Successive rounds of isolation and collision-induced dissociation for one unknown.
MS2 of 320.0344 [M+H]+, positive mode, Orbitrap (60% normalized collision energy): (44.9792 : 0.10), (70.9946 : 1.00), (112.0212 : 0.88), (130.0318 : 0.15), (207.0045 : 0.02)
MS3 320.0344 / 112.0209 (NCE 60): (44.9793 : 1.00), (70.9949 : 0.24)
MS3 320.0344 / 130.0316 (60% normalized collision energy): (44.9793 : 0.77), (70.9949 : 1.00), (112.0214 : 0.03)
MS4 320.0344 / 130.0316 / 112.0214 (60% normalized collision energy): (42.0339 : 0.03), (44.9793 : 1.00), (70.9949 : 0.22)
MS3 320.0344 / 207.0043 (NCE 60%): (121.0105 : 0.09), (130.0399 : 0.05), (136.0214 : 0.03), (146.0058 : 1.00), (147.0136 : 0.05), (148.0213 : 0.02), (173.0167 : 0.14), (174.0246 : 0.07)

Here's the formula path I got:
C14H14N3S3+, minus C9H8N2S2 gives C5H6NS+
C14H14N3S3+, minus C5H7NS gives C9H7N2S2+
formula: C14H13N3S3
smiles: Cc1nc(CSc2ncnc3sc4c(c23)CCC4)cs1
